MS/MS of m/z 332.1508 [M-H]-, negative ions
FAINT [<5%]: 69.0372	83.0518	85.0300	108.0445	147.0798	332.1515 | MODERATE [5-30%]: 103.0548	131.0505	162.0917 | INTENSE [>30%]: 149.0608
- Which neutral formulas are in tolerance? C18H23NO5 (+1.4 ppm), C11H20FN7O4 (+6.0 ppm), C22H23NS (+8.9 ppm); 37 CHNOPSFCl formulas within 10 ppm
- State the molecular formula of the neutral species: C18H23NO5
- For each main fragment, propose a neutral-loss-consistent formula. 162.0917 C10H12NO-, 149.0608 C9H9O2-, 131.0505 C9H7O-, 103.0548 C8H7-, 85.0300 C4H5O2-
- Groups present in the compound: carboxylic acid; amide; benzene ring; morpholine
- Structure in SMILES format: CC1CN(C(=O)CCc2ccc(C(=O)O)cc2)CC2(CCOC2)O1
- Record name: 4-(3-{7-methyl-2,6-dioxa-9-azaspiro[4.5]decan-9-yl}-3-oxopropyl)benzoic acid
- Instrument: Bruker timsTOF Pro 2
- Which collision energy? 40 eV
- Collision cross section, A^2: 181.5
